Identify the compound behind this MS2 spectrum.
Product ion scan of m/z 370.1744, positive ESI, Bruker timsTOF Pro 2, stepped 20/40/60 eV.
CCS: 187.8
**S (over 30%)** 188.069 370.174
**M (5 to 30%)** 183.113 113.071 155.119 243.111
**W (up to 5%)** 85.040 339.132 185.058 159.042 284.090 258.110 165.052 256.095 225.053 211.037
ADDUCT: [M+H]+
PRECURSOR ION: C18H23F3N3O2+
FORMULA: C18H22F3N3O2
SMILES: CN1C(=O)CCC(C(=O)N2CCC(N)C2)C1c1ccc(C(F)(F)F)cc1
